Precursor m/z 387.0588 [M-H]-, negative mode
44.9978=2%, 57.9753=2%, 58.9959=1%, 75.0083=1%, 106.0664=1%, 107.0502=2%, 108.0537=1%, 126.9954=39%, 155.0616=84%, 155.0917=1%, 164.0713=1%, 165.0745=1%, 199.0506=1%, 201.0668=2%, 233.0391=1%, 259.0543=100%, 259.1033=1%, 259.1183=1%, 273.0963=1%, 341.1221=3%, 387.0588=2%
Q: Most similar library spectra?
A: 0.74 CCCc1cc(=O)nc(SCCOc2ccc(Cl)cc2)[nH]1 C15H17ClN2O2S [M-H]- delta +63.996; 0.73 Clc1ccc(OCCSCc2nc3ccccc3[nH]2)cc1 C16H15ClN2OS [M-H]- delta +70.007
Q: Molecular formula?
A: C19H17ClN2O3S
Q: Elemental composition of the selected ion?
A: C19H16ClN2O3S-
Q: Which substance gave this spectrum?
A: 5-benzyl-2-{[2-(4-chlorophenoxy)ethyl]sulfanyl}-6-hydroxy-4(3H)-pyrimidinone
Q: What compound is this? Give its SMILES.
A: O=c1[nH]c(SCCOc2ccc(Cl)cc2)nc(O)c1Cc1ccccc1
Q: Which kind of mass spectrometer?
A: Orbitrap ID-X
Q: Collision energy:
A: stepped or merged NCE 15/20/60
